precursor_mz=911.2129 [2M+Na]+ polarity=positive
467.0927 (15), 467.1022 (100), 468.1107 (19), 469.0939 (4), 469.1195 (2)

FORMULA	C20H20F4N2O3S
INSTRUMENT	Bruker timsTOF Pro 2
COLLISION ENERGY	20 eV
CCS	274.7
